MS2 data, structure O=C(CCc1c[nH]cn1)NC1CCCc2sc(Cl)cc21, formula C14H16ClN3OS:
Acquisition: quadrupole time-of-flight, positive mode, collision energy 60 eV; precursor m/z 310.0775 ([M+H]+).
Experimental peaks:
{"peak_list": [[81.0452, 32, "C4H5N2+"], [91.0551, 31], [95.0611, 15, "C5H7N2+"], [102.0475, 4], [103.0548, 4], [121.0114, 4, "C7H5S+"], [123.0565, 6], [130.9726, 11, "C5H4ClS+"], [134.0197, 10, "C8H6S+"], [135.0275, 100, "C8H7S+"], [136.0350, 93, "C8H8S+"], [137.0198, 8], [171.0041, 17, "C8H8ClS+"]]}
CCS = 178.0
